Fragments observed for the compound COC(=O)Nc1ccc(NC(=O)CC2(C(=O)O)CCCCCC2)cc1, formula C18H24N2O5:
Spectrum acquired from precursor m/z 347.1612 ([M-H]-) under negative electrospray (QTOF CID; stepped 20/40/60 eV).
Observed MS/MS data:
347.161 <100> C18H23N2O5-
329.150 <37> C18H21N2O4-
315.135 <88> C17H19N2O4-
303.171 <20> C17H23N2O3-
297.124 <11> C17H17N2O3-
272.080 <7> C14H12N2O4-
271.145 <35> C16H19N2O2-
181.087 <50> C10H13O3-
165.067 <53> C8H9N2O2-
133.040 <39> C7H5N2O-
106.053 <51>
105.046 <6> C6H5N2-
Ion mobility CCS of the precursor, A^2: 256.2
